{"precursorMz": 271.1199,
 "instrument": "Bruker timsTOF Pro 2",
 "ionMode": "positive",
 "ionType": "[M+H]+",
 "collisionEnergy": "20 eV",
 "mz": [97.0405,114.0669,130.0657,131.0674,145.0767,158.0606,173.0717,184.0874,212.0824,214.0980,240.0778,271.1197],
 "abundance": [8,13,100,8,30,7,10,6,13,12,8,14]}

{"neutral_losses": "CH5N (methylamine) to 240.0778", "formula": "C14H14N4O2", "smiles": "CNC(=O)Cc1noc(Cc2c[nH]c3ccccc23)n1"}
